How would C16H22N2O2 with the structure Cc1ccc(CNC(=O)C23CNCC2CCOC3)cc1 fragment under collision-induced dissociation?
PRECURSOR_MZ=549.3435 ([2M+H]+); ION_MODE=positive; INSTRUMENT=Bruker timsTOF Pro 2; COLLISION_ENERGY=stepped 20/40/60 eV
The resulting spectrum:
strong (>30%): 275.173 [C16H23N2O2+] 105.070 [C8H9+]
medium (5-30%): 126.092 [C7H12NO+] 171.112 [C8H15N2O2+] 170.097 [C12H12N+]
weak (<5%): 82.065 [C5H8N+]
Ion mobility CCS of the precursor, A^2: 237.7
